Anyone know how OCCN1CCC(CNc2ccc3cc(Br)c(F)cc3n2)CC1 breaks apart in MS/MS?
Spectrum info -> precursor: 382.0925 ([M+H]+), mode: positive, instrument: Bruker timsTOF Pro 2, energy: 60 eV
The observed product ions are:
mz;Abund
252.9775;30
223.9505;27
150.1035;8
142.1234;100
124.1135;5
98.0963;35
88.0758;11
82.0651;12
74.0596;7
CCS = 179.6
